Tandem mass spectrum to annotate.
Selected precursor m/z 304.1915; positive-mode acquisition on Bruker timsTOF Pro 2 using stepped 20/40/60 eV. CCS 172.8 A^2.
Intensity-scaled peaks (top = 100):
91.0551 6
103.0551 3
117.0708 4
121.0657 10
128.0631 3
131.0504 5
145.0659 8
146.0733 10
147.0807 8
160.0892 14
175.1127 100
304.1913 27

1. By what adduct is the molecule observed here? [M+H]+
2. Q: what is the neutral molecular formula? C18H25NO3
3. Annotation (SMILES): COc1ccc2c(c1)CCCC2CNC(=O)C1CCCOC1
4. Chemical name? N-[(6-methoxy-1,2,3,4-tetrahydronaphthalen-1-yl)methyl]oxane-3-carboxamide
